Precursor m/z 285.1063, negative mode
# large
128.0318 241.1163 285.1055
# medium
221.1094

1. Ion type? [M-H]-
2. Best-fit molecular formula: C13H16F2N2O3
3. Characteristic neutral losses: CO2 (carbon dioxide) to 241.1163
4. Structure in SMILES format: CC(C)(C)C(NC(=O)c1ccc(C(F)F)nc1)C(=O)O
5. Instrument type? Bruker timsTOF Pro 2
6. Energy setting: 20 eV
7. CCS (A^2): 166.0
